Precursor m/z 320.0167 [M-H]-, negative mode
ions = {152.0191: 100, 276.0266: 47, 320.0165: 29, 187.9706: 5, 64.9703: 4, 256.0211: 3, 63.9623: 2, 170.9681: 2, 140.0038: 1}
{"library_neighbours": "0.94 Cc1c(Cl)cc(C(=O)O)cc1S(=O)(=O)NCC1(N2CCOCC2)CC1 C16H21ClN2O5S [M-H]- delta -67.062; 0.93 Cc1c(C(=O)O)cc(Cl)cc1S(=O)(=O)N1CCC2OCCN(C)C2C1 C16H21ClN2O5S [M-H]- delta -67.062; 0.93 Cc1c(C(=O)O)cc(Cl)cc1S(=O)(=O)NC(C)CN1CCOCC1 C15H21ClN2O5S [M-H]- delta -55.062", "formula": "C12H13ClFNO4S", "neutral_losses": "CO2 (carbon dioxide) to 276.0266", "smiles": "Cc1c(Cl)cc(C(=O)O)cc1S(=O)(=O)N1CCC(F)C1", "instrument": "Bruker timsTOF Pro 2", "collision_energy": "stepped 20/40/60 eV", "ccs": "165.7"}
